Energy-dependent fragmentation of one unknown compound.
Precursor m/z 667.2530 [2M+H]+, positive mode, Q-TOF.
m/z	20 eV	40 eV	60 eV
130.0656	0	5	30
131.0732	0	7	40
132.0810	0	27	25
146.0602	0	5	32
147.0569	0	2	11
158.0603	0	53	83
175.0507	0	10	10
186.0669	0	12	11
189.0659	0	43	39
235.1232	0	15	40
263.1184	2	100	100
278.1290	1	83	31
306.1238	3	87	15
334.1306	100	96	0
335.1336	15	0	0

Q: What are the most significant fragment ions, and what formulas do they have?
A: 334.1306 C18H16N5O2+, 186.0669 C10H8N3O+, 175.0507 C9H7N2O2+, 147.0569 C8H7N2O+
Q: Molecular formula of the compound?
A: C18H15N5O2
Q: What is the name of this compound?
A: 1-(3-methylphenyl)-N-(3-oxo-2,3-dihydro-1H-isoindol-5-yl)-1H-1,2,3-triazole-4-carboxamide
Q: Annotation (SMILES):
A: Cc1cccc(-n2cc(C(=O)Nc3ccc4c(c3)C(=O)NC4)nn2)c1
